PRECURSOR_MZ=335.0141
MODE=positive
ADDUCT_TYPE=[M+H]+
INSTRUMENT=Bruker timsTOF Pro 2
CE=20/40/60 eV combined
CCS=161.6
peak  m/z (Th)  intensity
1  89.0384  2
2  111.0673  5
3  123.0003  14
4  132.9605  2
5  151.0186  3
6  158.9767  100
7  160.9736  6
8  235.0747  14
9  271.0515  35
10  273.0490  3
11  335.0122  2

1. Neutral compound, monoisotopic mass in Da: 334.0058
2. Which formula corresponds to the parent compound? C11H12Cl2N4O2S
3. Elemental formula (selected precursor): C11H13Cl2N4O2S+
4. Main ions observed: 158.9767 C7H5Cl2+; 123.0003 C7H4Cl+; 111.0673 C4H7N4+
5. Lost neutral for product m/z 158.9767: C4H8N4O2S
6. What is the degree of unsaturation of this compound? 7
7. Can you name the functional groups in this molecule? sulfonamide; benzene ring; aryl chloride
8. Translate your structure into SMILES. Cc1nc(NS(=O)(=O)Cc2c(Cl)cccc2Cl)n(C)n1
9. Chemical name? 1-(2,6-dichlorophenyl)-N-(1,3-dimethyl-1H-1,2,4-triazol-5-yl)methanesulfonamide
